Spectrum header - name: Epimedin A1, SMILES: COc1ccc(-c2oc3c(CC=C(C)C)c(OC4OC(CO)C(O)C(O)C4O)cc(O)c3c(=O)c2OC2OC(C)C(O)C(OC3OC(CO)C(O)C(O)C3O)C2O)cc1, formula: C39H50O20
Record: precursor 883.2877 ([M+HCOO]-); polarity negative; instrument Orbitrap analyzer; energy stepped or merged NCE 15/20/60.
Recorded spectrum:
m/z 675.229,14  367.118,36  352.094,100  351.086,20  323.092,17  309.039,14  297.039,12  281.044,7
